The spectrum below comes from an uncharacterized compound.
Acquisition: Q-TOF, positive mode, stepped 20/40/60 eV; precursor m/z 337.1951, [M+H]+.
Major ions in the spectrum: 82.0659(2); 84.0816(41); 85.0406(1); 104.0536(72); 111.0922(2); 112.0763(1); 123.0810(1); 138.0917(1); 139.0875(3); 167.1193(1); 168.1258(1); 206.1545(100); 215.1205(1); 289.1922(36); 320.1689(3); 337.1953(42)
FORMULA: C18H28N2O2S
SMILES: CSCCC(N)C(=O)N1CCC(Oc2cc(C)ccc2C)CC1
NAME: 2-amino-1-[4-(2,5-dimethylphenoxy)piperidin-1-yl]-4-(methylsulfanyl)butan-1-one
